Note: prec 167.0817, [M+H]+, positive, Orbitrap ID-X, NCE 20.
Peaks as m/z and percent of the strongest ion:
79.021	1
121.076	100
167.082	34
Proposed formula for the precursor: C8H11N2O2+. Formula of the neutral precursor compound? C8H10N2O2. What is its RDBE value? 5. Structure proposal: O=C(O)C1CCCc2[nH]cnc21.
